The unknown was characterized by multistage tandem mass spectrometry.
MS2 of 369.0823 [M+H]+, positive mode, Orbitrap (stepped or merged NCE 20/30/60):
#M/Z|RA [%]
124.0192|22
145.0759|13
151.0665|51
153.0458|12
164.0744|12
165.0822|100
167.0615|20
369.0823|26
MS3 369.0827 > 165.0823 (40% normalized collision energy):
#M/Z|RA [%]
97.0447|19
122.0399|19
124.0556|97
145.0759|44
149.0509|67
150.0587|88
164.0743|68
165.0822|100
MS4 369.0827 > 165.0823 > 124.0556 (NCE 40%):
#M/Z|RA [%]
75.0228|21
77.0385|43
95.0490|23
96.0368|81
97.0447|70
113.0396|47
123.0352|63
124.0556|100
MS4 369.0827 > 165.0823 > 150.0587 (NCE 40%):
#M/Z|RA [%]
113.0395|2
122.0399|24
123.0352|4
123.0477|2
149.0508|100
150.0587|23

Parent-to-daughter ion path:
C15H15F2N4O3S+ -(C6H5FN2O3S)-> C9H10FN2+ -(C2H3N)-> C7H7FN+
C15H15F2N4O3S+ -(C6H5FN2O3S)-> C9H10FN2+ -(CH3)-> C8H7FN2+
Formula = C15H14F2N4O3S
Smiles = CN1c2ccc(F)cc2N(CCNC(=O)c2ccncc2F)S1(=O)=O
